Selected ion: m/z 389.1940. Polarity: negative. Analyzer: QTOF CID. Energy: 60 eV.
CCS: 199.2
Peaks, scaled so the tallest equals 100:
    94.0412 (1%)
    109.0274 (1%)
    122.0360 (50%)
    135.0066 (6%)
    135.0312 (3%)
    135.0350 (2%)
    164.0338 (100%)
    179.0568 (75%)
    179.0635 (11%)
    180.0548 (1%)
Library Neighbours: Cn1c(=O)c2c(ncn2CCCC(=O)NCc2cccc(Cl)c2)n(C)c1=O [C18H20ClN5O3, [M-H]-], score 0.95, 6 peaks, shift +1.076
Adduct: [M-H]-
Neutral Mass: 390.2016
Candidate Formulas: C18H26N6O4 (-0.7 ppm), C19H27FN6S (+2.8 ppm), C21H28ClFN4 (+6.7 ppm), C18H26F4N4O (-7.7 ppm); 78 CHNOPSFCl formulas within 10 ppm
Formula: C18H26N6O4
Precursor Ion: C18H25N6O4-
Smiles: CC(NC(=O)CCCn1cnc2c1c(=O)n(C)c(=O)n2C)C(=O)N1CCCC1
